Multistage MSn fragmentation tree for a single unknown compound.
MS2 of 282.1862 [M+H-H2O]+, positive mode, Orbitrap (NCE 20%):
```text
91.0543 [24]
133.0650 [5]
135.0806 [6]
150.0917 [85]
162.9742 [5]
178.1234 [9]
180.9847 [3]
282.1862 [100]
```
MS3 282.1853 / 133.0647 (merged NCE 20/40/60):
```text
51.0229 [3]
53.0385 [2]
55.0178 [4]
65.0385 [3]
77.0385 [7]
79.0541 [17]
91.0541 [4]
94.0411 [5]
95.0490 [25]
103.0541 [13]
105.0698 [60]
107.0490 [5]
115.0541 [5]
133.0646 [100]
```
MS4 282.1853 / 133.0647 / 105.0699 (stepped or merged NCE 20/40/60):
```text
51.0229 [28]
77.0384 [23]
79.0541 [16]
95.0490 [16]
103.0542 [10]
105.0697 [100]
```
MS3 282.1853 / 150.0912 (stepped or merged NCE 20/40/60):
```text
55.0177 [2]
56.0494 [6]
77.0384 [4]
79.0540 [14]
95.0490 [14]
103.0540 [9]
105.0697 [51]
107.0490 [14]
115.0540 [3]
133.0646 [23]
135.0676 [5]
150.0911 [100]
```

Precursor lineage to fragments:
C19H24NO+, minus C10H15N gives C9H9O+, minus CO gives C8H9+
C19H24NO+, minus C10H12 gives C9H12NO+
Formula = C19H25NO2
Smiles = CC(CCc1ccccc1)NC(C)C(O)c1ccc(O)cc1
Name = Lopac-N-153
